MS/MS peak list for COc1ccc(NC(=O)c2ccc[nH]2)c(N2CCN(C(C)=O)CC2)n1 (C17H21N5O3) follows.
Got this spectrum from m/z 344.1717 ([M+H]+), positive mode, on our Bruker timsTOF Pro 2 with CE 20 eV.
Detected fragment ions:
+ [below 5%]: m/z 94.0301 [C5H4NO+],209.1400 [C10H17N4O+],284.1505 [C15H18N5O+],302.1613 [C15H20N5O2+]
++ [5-30%]: m/z 235.1199 [C11H15N4O2+],277.1300 [C13H17N4O3+]
+++ [above 30% of base peak]: m/z 251.1506 [C12H19N4O2+],344.1729 [C17H22N5O3+]
